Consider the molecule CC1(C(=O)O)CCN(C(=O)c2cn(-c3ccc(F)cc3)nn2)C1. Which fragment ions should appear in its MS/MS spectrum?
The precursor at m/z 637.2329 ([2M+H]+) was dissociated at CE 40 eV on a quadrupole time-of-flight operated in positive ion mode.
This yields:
abundant [over 30%]: m/z 162.035, 319.121
less abundant [5 to 30%]: m/z 112.077, 130.086, 130.089
CCS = 243.1
